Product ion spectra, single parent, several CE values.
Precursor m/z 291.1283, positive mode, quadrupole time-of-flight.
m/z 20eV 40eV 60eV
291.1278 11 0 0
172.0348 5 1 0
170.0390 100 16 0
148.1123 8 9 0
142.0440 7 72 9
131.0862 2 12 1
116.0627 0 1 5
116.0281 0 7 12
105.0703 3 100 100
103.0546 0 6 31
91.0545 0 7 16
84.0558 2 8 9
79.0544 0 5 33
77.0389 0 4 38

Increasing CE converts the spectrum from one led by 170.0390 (C6H8N3OS+) to one led by 105.0703 (C8H9+).
Adduct	[M+H]+
Fragments	170.0390 C6H8N3OS+, 142.0440 C5H8N3S+, 116.0281 C3H6N3S+, 105.0703 C8H9+, 103.0546 C8H7+, 91.0545 C7H7+, 79.0544 C6H7+, 77.0389 C6H5+
Formula	C14H18N4OS
Smiles	CC(Sc1nncn1C)C(=O)NCCc1ccccc1
Name	2-[(4-methyl-4H-1,2,4-triazol-3-yl)sulfanyl]-N-(2-phenylethyl)propanamide
